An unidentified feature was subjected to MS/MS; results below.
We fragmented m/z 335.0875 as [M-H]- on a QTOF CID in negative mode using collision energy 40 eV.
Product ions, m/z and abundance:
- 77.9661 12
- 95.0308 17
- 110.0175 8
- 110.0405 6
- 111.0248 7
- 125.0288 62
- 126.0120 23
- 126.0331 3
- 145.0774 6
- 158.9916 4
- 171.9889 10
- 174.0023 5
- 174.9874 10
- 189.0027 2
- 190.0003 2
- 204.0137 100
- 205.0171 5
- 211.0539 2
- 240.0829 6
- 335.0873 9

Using [M-H]-, the arithmetic 335.0875 + 1.0073 gives 336.0948 Da for M.
Elemental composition C16H17FN2O3S (+1.1 ppm, RDBE 9), picked from 93 formulas within 10 ppm.
So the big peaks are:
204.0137 C7H7FNO3S-, loss of C9H9N
174.9874 C6H4FO3S-, loss of C10H12N2
174.0023 C9H4NOS-, loss of C7H12FNO2
171.9889 C6H3FNO2S-, loss of C10H13NO
145.0774 C9H9N2-, loss of C7H7FO3S
111.0248 C6H4FO-, loss of C10H12N2O2S
110.0175 C6H3FO-, loss of C10H13N2O2S
95.0308 C6H4F-, loss of C10H12N2O3S
77.9661 NO2S-, loss of C16H16FNO
Substructures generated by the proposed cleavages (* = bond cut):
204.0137 *NS(=O)(=O)c1cccc(F)c1OC
174.9874 *Oc1c(F)cccc1S(*)(=O)=O
171.9889 *NS(=O)(=O)c1cccc(F)c1*
145.0774 *NC1Cc2ccccc2C1N
The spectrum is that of N-[(1R,2R)-1-amino-2,3-dihydro-1H-inden-2-yl]-3-fluoro-2-methoxybenzene-1-sulfonamide, C16H17FN2O3S, SMILES COc1c(F)cccc1S(=O)(=O)NC1Cc2ccccc2C1N.
